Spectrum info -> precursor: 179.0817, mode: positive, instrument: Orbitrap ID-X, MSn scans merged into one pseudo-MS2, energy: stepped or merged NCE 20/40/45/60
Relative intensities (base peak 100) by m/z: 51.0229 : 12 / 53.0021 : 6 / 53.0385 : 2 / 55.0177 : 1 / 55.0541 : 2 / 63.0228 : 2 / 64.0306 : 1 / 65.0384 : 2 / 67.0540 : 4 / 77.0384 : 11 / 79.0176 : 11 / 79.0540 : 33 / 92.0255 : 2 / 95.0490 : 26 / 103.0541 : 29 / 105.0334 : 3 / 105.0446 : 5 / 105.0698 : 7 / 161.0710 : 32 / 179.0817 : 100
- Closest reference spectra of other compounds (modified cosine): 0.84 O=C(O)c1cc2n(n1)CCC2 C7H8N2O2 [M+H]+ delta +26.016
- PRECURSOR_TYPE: [M+H]+
- What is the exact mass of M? 178.0742
- Determine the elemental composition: C9H10N2O2
- Which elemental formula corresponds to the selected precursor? C9H11N2O2+
- Fragment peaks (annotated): 161.0710 C9H9N2O+, 105.0446 C6H5N2+, 51.0229 C4H3+
- Unsaturation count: 6
- Can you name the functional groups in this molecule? carboxylic acid, pyrazole
- Predicted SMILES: O=C(O)c1cc2n(n1)CC1(CC1)C2
